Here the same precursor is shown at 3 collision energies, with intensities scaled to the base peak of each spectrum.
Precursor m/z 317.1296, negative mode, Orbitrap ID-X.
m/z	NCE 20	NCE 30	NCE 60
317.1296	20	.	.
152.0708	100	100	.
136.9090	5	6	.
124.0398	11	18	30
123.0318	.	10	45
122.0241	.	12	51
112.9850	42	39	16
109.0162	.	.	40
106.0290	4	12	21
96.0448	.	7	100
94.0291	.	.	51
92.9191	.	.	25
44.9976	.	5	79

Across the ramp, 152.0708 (C8H10NO2-) is the base peak at the low end and 96.0448 (C5H6NO-) at the high end.
{"adduct": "[M-H]-", "fragments": "152.0708 C8H10NO2-; 124.0398 C6H6NO2-; 123.0318 C6H5NO2-; 122.0241 C6H4NO2-; 106.0290 C6H4NO-; 96.0448 C5H6NO-; 94.0291 C5H4NO-", "formula": "C17H19FN2O3", "smiles": "CCOc1cn(C)c(C(=O)NCCc2ccc(F)cc2)cc1=O"}
